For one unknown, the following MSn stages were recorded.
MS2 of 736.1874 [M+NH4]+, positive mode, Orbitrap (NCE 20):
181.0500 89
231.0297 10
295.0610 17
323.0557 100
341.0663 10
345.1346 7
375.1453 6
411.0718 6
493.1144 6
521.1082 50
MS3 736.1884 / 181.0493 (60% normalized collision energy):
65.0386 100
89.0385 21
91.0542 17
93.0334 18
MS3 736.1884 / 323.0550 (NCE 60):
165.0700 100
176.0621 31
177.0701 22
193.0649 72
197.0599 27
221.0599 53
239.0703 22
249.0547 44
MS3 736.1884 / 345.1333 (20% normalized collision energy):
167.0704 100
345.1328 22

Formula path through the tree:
C36H34NO16+, minus C27H25NO12 gives C9H9O4+
C36H34NO16+, minus C18H23NO10 gives C18H11O6+
Question: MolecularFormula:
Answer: C36H30O16
Question: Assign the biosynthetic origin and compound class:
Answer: Shikimates and Phenylpropanoids > Lignans
Question: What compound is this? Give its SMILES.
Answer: O=C(C=Cc1ccc(O)c2c1C(C(=O)OC(Cc1ccc(O)c(O)c1)C(=O)O)C(c1ccc(O)c(O)c1)O2)OC(Cc1ccc(O)c(O)c1)C(=O)O
Question: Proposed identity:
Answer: Salvianolic acid B
